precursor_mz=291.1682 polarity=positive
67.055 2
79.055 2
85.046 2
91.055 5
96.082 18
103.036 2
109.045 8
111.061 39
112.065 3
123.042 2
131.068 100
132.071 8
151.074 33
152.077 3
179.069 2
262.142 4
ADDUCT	[M+H]+
CANDIDATE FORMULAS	C14H21F3N2O (+1.1 ppm), C12H18N8O (+2.0 ppm), C9H19FN8O2 (-2.0 ppm), C12H26N4S2 (+3.6 ppm), C9H22N8OS (-9.7 ppm); 15 CHNOPSFCl formulas within 10 ppm
FORMULA	C14H21F3N2O
FRAGMENTS	151.074 C7H10F3+, 131.068 C7H9F2+, 96.082 C6H10N+
SMILES	NC1CC12CC(NC(=O)C1(C(F)(F)F)CCCCC1)C2
INSTRUMENT	Bruker timsTOF Pro 2
COLLISION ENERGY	40 eV
CCS	164.6
